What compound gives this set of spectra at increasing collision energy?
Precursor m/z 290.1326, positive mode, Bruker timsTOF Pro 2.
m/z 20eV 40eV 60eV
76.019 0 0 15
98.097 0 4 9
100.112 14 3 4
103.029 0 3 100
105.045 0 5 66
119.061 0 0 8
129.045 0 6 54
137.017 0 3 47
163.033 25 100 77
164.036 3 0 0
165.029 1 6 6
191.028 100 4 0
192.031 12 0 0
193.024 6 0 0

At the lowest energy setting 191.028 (C9H7N2OS+) is the base peak; at the highest, 103.029 (C6H3N2+) is.
Q: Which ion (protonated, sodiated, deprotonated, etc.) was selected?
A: [M+H]+
Q: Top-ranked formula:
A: C15H19N3OS
Q: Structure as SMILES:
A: CC(Sc1cc(C#N)ccn1)C(=O)N1CCCCCC1
